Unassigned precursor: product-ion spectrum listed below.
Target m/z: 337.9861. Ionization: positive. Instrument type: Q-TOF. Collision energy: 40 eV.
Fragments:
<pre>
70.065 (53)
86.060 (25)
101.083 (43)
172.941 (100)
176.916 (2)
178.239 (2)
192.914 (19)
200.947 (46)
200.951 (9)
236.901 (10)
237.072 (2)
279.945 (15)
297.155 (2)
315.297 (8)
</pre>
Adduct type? [M+H]+. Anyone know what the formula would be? C11H13BrFNO3S. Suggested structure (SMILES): CC1CN(S(=O)(=O)c2ccc(F)c(Br)c2)CCO1.
